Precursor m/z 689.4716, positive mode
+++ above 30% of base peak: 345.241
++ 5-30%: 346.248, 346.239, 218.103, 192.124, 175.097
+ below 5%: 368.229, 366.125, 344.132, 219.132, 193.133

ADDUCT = [2M+H]+
FORMULA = C18H28N6O
FRAGMENTS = 345.241 C18H29N6O+, 218.103 C10H12N5O+, 192.124 C9H14N5+
NAME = 1-[bis(1-methyl-1H-imidazol-2-yl)methyl]-3-(1,2,2,3,3-pentamethylcyclopropyl)urea
SMILES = Cn1ccnc1C(NC(=O)NC1(C)C(C)(C)C1(C)C)c1nccn1C
INSTRUMENT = Bruker timsTOF Pro 2
COLLISION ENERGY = 40 eV
CCS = 259.3
